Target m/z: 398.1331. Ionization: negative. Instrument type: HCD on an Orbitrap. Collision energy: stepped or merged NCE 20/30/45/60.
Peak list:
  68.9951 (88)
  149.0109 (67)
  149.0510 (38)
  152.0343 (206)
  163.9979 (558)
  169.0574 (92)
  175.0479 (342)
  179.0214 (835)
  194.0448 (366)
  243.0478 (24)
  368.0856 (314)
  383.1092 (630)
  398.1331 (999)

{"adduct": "[M-H]-", "formula": "C18H20F3N3O4", "precursor_ion": "C18H19F3N3O4-", "fragments": "383.1092 C17H16F3N3O4-, 194.0448 C9H8NO4-, 175.0479 C7H6F3N2-", "neutral_losses": "CH3 (a methyl radical) to 383.1092", "rdbe": "9", "smiles": "COc1cc(NC(=O)Cn2nc(C(F)(F)F)c3c2CCC3)cc(OC)c1OC"}
